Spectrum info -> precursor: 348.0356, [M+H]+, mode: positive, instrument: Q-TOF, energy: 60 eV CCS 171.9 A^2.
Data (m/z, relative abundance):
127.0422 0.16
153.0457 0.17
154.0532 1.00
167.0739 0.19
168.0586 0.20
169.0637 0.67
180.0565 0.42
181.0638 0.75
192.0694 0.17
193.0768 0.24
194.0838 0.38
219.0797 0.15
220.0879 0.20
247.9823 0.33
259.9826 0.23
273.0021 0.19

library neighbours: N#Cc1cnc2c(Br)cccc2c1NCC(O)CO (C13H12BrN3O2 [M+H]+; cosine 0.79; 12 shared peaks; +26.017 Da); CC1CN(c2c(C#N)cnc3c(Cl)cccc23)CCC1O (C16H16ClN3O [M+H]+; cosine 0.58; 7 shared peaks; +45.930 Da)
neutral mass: 347.0269
formula: C15H14BrN3O2
precursor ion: C15H15BrN3O2+
groups: alcohol; nitrile; benzene ring; pyridine; aryl bromide
smiles: N#Cc1cnc2c(Br)cccc2c1NCC1(O)CCOC1
